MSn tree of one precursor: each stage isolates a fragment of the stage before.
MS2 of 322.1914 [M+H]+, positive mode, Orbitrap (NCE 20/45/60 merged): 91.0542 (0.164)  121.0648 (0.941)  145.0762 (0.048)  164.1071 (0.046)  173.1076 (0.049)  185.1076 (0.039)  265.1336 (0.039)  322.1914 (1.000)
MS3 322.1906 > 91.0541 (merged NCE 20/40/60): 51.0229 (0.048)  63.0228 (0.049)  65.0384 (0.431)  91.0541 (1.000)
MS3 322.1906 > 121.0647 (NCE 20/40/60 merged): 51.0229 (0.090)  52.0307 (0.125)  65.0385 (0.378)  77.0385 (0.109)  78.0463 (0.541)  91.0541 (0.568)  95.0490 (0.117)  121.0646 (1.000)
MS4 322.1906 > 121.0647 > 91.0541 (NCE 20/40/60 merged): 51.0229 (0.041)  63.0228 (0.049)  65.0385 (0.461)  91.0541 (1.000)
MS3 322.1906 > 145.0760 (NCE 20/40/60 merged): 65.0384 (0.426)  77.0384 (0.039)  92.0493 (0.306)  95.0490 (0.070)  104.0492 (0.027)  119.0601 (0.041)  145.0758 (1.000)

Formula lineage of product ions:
C20H24N3O+ -(C13H17N3O)-> C7H7+
C20H24N3O+ -(C12H15N3)-> C8H9O+ -(CH2O)-> C7H7+
C20H24N3O+ -(C11H15NO)-> C9H9N2+
Q: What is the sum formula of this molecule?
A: C20H23N3O
Q: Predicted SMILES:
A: COc1ccc(CN2CCCC(c3nc4ccccc4[nH]3)C2)cc1
